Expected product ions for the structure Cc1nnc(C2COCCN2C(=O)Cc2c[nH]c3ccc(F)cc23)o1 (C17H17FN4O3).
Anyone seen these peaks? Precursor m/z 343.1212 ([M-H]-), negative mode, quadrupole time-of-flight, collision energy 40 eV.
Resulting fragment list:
146.0416, 100 / 148.0565, 88 / 138.0670, 25 / 174.0355, 22 / 126.0351, 19 / 81.0460, 12 / 134.0425, 10 / 83.0254, 8 / 217.0790, 6 / 192.0457, 5 / 125.0358, 3 / 97.0405, 3
Ion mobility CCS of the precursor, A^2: 175.6
